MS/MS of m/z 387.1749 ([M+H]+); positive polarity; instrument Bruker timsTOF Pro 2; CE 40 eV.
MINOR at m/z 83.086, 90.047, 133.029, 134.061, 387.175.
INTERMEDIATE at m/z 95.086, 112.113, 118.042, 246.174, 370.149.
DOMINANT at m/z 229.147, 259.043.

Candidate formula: C21H26N2O3S. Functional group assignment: amide, primary amine, benzene ring, piperidine. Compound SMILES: CC1CCCN(C(=O)c2cccc(CS(=O)(=O)c3ccccc3)c2)C1CN. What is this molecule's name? 1-(1-{3-[(benzenesulfonyl)methyl]benzoyl}-3-methylpiperidin-2-yl)methanamine.
